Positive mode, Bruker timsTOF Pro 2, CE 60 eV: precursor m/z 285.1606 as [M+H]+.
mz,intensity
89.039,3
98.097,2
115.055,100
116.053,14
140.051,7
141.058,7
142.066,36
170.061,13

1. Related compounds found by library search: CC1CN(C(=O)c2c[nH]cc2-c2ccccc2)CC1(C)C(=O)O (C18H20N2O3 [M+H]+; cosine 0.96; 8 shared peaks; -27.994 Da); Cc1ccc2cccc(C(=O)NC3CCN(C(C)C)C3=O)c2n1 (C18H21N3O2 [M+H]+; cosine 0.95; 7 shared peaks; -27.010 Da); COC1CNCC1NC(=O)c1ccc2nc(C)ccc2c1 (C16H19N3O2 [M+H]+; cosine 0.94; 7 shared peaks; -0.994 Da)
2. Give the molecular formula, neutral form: C17H20N2O2
3. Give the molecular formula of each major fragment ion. 170.061 C11H8NO+; 142.066 C10H8N+; 141.058 C10H7N+; 140.051 C10H6N+
4. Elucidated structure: Cc1ccc2cccc(C(=O)N3CCCCC3CO)c2n1
